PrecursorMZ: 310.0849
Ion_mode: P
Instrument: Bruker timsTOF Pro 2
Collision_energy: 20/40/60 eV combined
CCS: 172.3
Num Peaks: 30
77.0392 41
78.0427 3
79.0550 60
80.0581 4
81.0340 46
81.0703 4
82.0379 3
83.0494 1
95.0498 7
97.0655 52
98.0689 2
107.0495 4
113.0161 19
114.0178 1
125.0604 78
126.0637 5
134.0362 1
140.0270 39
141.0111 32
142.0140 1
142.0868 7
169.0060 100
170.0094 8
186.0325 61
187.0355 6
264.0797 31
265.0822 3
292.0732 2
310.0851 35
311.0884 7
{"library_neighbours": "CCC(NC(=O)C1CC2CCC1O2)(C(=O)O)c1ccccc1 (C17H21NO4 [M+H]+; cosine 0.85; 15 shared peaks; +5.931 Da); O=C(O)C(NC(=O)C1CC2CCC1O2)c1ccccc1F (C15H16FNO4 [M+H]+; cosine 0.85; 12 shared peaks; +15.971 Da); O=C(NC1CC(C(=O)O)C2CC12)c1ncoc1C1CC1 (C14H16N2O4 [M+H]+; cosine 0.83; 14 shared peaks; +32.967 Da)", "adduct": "[M+H]+", "neutral_mass": "309.0768", "candidate_formulas": "C15H16ClNO4 (+2.7 ppm), C13H12F5NO2 (-3.9 ppm), C9H16F4NO4P (+7.5 ppm); 56 CHNOPSFCl formulas within 10 ppm", "formula": "C15H16ClNO4", "fragments": "186.0325 C8H9ClNO2+; 169.0060 C8H6ClO2+; 140.0270 C7H7ClN+; 125.0604 C7H9O2+; 97.0655 C6H9O+; 81.0340 C5H5O+; 79.0550 C6H7+; 77.0392 C6H5+", "smiles": "O=C(O)C(NC(=O)C1CC2CCC1O2)c1ccc(Cl)cc1", "name": "2-(4-chlorophenyl)-2-({7-oxabicyclo[2.2.1]heptan-2-yl}formamido)acetic acid"}
